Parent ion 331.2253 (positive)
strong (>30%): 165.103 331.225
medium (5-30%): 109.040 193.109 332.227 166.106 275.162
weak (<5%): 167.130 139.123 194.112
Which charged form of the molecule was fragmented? [M+H]+. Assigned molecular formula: C17H26N6O. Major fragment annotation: 193.109 C9H13N4O+; 165.103 C9H13N2O+; 109.040 C5H5N2O+. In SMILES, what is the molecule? Cc1nc(C2CCCCN2C(=O)c2cn(C(C)(C)C)nc2C)n[nH]1. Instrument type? Bruker timsTOF Pro 2. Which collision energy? 20 eV. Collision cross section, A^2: 185.8.
